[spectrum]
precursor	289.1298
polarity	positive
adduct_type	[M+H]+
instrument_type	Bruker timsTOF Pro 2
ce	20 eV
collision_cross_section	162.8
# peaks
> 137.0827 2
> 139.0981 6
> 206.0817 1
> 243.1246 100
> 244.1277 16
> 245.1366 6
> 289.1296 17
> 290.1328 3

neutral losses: CH2O2 (formic acid (or H2O + CO)) to 243.1246
formula: C14H16N4O3
smiles: Cc1n[nH]c(CN2CCOc3ccccc3C2C(=O)O)n1
